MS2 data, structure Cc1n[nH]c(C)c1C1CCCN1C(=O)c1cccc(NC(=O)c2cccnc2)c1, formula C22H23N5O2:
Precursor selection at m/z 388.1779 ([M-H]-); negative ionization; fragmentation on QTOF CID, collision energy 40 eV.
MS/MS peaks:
Peak m/z	I	annotation
78.0354	9	C5H4N-
118.0306	17	C7H4NO-
147.0923	3	C9H11N2-
161.0359	39	C8H5N2O2-
173.0358	5	C9H5N2O2-
190.0979	7	C10H12N3O-
196.0630	13
197.0716	2	C12H9N2O-
240.0762	10	C13H10N3O2-
240.0800	3
252.0793	53	C14H10N3O2-
292.1103	3	C17H14N3O2-
309.1364	54	C17H17N4O2-
310.1346	6
388.1789	100	C22H22N5O2-
Collision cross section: 193.3
